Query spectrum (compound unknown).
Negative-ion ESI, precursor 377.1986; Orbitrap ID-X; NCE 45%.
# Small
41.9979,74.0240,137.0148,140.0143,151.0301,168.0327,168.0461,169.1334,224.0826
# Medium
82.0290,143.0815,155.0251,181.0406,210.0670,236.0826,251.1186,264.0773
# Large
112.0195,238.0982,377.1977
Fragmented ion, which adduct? [M-H]-. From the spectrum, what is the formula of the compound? C19H27FN4O3. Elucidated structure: C(=O)(CN1CCN(C(=O)c2cc(F)c[nH]c2=O)CC1)NC1CCC(C)CC1.
